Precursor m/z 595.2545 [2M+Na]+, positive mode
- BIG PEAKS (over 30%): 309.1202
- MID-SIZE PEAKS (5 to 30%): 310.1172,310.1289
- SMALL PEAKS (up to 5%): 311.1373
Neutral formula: C16H18N2O3. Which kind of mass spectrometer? Bruker timsTOF Pro 2. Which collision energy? 20 eV. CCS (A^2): 228.5.
